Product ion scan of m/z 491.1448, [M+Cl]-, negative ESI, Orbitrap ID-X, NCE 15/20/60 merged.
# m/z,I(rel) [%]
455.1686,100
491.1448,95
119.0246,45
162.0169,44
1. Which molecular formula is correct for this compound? C24H23F3N4O2
2. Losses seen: ClH (hydrogen chloride) to 455.1686
3. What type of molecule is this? Benzylpiperidines
4. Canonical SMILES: O=C(Nc1cccnc1)N1CCC(Cc2cccc(Oc3ccc(C(F)(F)F)cn3)c2)CC1
5. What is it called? 1-Piperidinecarboxamide, N-3-pyridinyl-4-[3-[5-(trifluoromethyl)-2-pyridinyl]oxy]phenyl]methyl]-
